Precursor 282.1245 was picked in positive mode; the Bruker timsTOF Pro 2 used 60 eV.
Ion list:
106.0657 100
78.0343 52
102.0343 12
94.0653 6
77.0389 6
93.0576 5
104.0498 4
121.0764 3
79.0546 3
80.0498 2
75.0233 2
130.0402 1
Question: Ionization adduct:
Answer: [M+H]+
Question: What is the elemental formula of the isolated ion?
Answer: C16H16N3O2+
Question: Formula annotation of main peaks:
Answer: 106.0657 C7H8N+; 102.0343 C7H4N+; 94.0653 C6H8N+; 78.0343 C5H4N+; 77.0389 C6H5+
Question: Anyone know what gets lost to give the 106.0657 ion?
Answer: C9H8N2O2
Question: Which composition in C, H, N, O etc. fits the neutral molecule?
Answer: C16H15N3O2
Question: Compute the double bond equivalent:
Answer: 11
Question: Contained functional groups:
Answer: amide, nitrile, benzene ring, pyridine
Question: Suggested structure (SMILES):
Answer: N#Cc1ccc(OCC(=O)NCCc2ccccn2)cc1
Question: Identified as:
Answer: 2-(4-cyanophenoxy)-N-[2-(pyridin-2-yl)ethyl]acetamide
